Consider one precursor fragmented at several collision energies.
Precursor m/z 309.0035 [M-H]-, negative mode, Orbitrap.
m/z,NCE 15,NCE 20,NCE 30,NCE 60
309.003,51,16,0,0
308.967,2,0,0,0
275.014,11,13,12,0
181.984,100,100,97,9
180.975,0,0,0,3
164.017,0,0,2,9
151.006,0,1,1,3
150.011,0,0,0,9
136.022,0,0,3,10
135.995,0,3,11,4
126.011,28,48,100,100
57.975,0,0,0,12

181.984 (C8H5ClNS-) is most intense at low collision energy but is overtaken by 126.011 (C6H5ClN-) at high collision energy.
FORMULA: C14H12Cl2N2S
SMILES: S=C(NCc1cccc(Cl)c1)Nc1ccc(Cl)cc1
